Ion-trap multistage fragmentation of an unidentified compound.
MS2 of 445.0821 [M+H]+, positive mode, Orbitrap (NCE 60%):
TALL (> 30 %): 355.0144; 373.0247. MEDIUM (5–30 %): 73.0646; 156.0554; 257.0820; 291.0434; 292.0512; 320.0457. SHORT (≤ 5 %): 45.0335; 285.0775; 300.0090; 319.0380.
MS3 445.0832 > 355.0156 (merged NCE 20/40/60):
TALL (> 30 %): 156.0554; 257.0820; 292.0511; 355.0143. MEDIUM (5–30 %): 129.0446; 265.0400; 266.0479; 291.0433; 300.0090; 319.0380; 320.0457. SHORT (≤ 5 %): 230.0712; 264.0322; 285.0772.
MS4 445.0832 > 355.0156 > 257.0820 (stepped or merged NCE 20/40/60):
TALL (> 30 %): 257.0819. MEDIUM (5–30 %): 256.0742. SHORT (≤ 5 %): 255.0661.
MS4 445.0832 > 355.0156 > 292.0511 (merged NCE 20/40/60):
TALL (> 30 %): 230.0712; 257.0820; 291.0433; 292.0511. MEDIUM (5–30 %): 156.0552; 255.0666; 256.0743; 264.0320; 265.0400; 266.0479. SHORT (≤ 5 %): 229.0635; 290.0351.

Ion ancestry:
C21H19Cl2N4O3+ -(C4H10O2)-> C17H9Cl2N4O+ -(CCl2O)-> C16H9N4+
C21H19Cl2N4O3+ -(C4H10O2)-> C17H9Cl2N4O+ -(CClO)-> C16H9ClN4+
Q: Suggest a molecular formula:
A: C21H18Cl2N4O3
Q: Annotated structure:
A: COCC(C)OC(=O)c1c(N)n(-c2cc(Cl)cc(Cl)c2)c2nc3ccccc3nc12
